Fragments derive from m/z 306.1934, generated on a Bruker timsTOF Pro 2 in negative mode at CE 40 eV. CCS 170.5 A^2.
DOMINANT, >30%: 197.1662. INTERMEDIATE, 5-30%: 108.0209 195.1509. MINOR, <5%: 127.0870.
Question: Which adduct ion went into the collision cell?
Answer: [M-H]-
Question: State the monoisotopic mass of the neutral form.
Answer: 307.2008
Question: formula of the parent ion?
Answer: C15H24N5O2-
Question: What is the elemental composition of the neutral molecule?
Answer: C15H25N5O2
Question: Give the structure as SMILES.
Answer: C(=O)(Nc1cn[nH]c1)N1CCC(C(=O)NC(C)C(C)C)CC1
